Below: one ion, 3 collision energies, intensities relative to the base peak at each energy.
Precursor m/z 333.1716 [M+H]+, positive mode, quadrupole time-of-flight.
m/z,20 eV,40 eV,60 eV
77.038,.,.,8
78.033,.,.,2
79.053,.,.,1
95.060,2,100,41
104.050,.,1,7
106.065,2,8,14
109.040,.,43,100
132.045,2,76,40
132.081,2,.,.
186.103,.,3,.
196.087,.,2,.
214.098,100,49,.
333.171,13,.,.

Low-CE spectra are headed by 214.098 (C12H12N3O+); high-CE spectra are headed by 109.040 (C5H5N2O+).
fragments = 214.098 C12H12N3O+, 132.045 C8H6NO+, 109.040 C5H5N2O+, 106.065 C7H8N+
formula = C20H20N4O
smiles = Cc1cc(C(=O)Nc2ccccc2CN2CCc3ccccc32)[nH]n1
